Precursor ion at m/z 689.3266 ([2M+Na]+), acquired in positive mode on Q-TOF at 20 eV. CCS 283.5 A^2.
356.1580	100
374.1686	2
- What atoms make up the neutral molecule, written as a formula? C17H23N3O4
- Identify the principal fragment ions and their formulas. 356.1580 C17H23N3NaO4+
- How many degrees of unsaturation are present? 8
